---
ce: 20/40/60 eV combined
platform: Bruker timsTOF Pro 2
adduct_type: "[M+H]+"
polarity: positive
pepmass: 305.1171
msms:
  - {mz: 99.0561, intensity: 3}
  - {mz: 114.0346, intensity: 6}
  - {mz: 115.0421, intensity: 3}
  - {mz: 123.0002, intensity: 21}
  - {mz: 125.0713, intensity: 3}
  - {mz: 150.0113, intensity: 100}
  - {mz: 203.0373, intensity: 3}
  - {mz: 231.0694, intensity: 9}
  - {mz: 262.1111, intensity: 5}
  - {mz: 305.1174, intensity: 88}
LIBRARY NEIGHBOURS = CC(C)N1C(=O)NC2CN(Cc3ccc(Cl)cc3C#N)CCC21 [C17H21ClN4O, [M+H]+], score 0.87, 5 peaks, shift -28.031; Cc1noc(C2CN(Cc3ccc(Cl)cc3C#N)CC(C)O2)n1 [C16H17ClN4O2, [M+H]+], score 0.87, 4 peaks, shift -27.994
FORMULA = C15H17ClN4O
GROUPS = tertiary amine, nitrile, urea, benzene ring, piperidine, aryl chloride
SMILES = Clc1ccc(CN2CCC3C(C2)NC(=O)N3C)c(C#N)c1
NAME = 2-{[(3aR,7aS)-1-methyl-2-oxo-octahydro-1H-imidazo[4,5-c]pyridin-5-yl]methyl}-5-chlorobenzonitrile
